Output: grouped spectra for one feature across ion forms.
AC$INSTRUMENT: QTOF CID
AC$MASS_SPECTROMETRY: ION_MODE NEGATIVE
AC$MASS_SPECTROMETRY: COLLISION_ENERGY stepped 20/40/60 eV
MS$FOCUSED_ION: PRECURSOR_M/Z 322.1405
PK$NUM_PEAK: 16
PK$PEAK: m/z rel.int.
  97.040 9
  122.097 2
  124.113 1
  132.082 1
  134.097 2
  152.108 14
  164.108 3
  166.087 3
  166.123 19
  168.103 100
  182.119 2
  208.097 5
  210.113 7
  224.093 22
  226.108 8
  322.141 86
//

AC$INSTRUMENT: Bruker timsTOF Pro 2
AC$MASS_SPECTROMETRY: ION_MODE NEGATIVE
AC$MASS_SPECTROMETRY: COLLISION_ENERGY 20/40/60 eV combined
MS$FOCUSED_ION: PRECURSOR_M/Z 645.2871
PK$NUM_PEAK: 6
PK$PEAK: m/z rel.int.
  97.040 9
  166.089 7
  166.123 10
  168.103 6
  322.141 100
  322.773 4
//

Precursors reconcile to 323.1478 from 322.1405 as [M-H]-; 323.1472 from 645.2871 as [2M-H]-.
1. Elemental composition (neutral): C15H21N3O5
2. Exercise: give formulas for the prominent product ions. from the [2M-H]- precursor, 322.141 C15H20N3O5-; 168.103 C9H14NO2-; 166.123 C10H16NO-; 166.089 C9H12NO2-; 97.040 C4H5N2O-
3. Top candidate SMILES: Cc1noc(COCC(=O)N2C(C(=O)O)CC3CCCCC32)n1
